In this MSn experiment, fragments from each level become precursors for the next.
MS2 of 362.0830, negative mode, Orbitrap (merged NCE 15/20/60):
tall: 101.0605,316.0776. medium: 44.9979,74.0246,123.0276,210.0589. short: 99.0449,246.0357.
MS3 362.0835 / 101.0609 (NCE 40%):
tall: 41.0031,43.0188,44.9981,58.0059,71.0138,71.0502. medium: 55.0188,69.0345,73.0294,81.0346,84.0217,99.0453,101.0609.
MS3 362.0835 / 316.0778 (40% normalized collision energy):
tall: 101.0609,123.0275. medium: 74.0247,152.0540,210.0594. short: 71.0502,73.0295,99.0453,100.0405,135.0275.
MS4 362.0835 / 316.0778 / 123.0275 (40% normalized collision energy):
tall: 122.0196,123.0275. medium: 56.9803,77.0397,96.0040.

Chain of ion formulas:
C15H21ClNO5S-, minus C10H12ClNO3S gives C5H9O2-
C15H21ClNO5S-, minus CH2O2 gives C14H19ClNO3S-, minus C7H12ClNO3 gives C7H7S-
1. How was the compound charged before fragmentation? [M+HCOO]-
2. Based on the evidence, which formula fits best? C14H20ClNO3S
3. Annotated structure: O=C(NCCCCc1ccc(Cl)s1)C(O)C1(O)CCC1
